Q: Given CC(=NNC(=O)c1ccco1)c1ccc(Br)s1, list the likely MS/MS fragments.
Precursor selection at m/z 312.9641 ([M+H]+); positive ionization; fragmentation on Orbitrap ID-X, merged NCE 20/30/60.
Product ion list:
mz:42.0337 ab:45 <C2H4N+>
mz:81.9867 ab:183 <C4H2S+>
mz:95.0124 ab:85 <C5H3O2+>
mz:116.9330 ab:234
mz:123.0133 ab:121 <C6H5NS+>
mz:148.9051 ab:85
mz:151.0500 ab:124 <C7H7N2O2+>
mz:160.9051 ab:118 <C4H2BrS+>
mz:174.9210 ab:61
mz:186.9081 ab:77 <C5H2BrNS+>
mz:201.9319 ab:999 <C6H5BrNS+>
mz:312.9641 ab:361 <C11H10BrN2O2S+>
